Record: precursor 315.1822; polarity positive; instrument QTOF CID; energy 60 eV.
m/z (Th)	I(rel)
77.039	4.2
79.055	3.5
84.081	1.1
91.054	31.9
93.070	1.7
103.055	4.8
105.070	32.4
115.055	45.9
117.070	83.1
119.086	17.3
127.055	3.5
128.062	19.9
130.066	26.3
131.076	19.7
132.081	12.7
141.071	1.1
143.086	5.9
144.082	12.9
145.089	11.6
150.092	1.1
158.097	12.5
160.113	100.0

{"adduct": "[M+H]+", "formula": "C17H22N4O2", "smiles": "Cc1noc(C(C)NC(=O)C(C)N2CCc3ccccc3C2)n1", "name": "N-[1-(3-methyl-1,2,4-oxadiazol-5-yl)ethyl]-2-(1,2,3,4-tetrahydroisoquinolin-2-yl)propanamide"}
